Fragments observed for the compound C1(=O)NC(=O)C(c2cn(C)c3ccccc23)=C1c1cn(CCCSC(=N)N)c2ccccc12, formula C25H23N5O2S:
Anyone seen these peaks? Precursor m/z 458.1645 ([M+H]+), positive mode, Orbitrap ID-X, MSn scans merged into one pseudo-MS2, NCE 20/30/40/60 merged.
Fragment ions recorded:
119.0855 (34), 169.0761 (40), 252.0571 (37), 283.1236 (79), 311.1550 (38), 348.0600 (91), 382.1564 (64), 416.1426 (31), 417.1181 (100), 441.1390 (53), 458.1656 (70)
